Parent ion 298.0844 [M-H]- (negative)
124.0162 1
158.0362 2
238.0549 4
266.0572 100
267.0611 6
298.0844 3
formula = C15H13N3O4
groups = ester, amide, methoxy, benzene ring, furan, pyrazole
smiles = COC(=O)Cc1occc1C(=O)Nc1ccc2[nH]ncc2c1
name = methyl 2-{3-[(1H-indazol-5-yl)carbamoyl]furan-2-yl}acetate
instrument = Bruker timsTOF Pro 2
collision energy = 20 eV
ccs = 168.1
